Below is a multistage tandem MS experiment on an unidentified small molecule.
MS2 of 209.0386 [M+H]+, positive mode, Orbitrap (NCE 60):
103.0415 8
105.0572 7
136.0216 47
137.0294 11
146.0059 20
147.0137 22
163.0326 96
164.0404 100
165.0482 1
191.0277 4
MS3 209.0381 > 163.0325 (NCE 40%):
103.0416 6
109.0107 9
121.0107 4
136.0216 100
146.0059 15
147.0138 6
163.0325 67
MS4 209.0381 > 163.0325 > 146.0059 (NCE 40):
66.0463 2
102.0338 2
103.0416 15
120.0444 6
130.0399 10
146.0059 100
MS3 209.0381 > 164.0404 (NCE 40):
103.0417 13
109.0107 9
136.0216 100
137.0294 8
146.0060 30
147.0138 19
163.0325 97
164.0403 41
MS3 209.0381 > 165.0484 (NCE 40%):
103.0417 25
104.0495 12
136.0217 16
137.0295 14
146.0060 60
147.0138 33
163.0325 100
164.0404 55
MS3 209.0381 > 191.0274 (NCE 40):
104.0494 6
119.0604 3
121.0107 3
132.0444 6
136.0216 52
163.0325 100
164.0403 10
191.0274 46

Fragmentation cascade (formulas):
C9H9N2O2S+ -(CH2O2)-> C8H7N2S+ -(H3N)-> C8H4NS+
C9H9N2O2S+ -(CHO2)-> C8H8N2S+
C9H9N2O2S+ -(CO2)-> C8H9N2S+
C9H9N2O2S+ -(H2O)-> C9H7N2OS+
1. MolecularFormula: C9H8N2O2S
2. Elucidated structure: Nc1nc2ccc(CC(=O)O)cc2s1
